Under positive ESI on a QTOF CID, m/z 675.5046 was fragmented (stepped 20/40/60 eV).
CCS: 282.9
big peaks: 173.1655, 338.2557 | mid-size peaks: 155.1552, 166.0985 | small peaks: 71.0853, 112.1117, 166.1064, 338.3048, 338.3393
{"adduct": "[2M+H]+", "formula": "C17H31N5O2", "fragments": "338.2557 C17H32N5O2+, 173.1655 C9H21N2O+, 155.1552 C9H19N2+", "smiles": "CCn1nc(C)c(NC(=O)N2CCN(CC(C)(C)O)CC2C)c1C"}
